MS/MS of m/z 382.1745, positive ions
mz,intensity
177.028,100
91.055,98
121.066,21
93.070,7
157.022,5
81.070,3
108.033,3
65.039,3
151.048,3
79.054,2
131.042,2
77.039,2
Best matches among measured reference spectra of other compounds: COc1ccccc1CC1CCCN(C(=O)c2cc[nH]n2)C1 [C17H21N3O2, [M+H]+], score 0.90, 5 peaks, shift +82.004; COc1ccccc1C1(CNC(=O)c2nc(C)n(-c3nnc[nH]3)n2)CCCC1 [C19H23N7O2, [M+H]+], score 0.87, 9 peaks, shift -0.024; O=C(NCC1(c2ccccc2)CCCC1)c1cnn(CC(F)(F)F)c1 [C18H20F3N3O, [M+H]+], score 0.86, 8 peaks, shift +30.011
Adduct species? [M+H]+
What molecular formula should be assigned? C19H22F3N3O2
Major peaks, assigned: 177.028 C6H4F3N2O+; 93.070 C7H9+; 81.070 C6H9+
Report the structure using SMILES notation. COc1ccccc1C1(CNC(=O)c2cnn(CC(F)(F)F)c2)CCCC1
MS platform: Bruker timsTOF Pro 2
Energy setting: 60 eV
Collision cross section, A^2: 186.3
